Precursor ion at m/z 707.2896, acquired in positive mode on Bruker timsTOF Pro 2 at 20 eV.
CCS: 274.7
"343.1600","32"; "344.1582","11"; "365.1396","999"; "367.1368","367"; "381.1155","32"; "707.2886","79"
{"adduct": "[2M+Na]+", "neutral_mass": "342.1499", "formula": "C20H23ClN2O"}
